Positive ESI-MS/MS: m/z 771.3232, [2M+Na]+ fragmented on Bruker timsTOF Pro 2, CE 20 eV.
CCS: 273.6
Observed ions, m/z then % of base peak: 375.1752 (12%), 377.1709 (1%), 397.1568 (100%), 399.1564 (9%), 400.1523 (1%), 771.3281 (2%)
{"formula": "C20H26N2O3S"}
